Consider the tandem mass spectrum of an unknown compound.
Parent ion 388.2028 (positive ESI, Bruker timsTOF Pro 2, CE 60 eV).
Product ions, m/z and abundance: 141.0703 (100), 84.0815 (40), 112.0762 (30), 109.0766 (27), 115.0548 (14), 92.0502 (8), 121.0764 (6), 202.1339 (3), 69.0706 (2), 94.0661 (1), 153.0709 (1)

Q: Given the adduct [M+H]+, what is the neutral mass? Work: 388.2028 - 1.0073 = 387.1955 Da.
Entry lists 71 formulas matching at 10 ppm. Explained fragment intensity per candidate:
C21H26FN3O3 -0.8 ppm, 97%
C15H27FN7O2P +1.9 ppm, 98%
C24H25N3O2 +2.2 ppm, 97%
Fragment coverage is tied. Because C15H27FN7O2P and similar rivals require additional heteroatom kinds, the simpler C24H25N3O2 is chosen (+2.2 ppm; RDBE 14).
The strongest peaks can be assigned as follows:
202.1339 C12H16N3+, loss of C12H10O2
141.0703 C11H9+, loss of C13H17N3O2
121.0764 C7H9N2+, loss of C17H17NO2
112.0762 C6H10NO+, loss of C18H16N2O
109.0766 C6H9N2+, loss of C18H17NO2
92.0502 C6H6N+, loss of C18H20N2O2
84.0815 C5H10N+, loss of C19H16N2O2; tetrahydropyridinium (piperidine type)
Each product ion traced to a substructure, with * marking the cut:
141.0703 *Cc1cccc2ccccc12
109.0766 *Nc1cccc(C)n1
92.0502 *c1cccc(C)n1
84.0815 *C1CCCN(*)C1
So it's Cc1cccc(NC(=O)C2CCCN(C(=O)Cc3cccc4ccccc34)C2)n1, which fits C24H25N3O2.
A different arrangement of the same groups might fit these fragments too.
